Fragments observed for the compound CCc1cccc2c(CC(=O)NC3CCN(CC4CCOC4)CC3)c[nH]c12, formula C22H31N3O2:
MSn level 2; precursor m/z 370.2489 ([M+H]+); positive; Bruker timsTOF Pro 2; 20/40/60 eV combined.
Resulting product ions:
70.0657 2.6; 98.0969 43.0; 143.0731 10.1; 158.0967 58.8; 168.1388 4.0; 186.0916 2.6; 269.1653 3.0; 370.2501 100.0
Collision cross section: 197.0
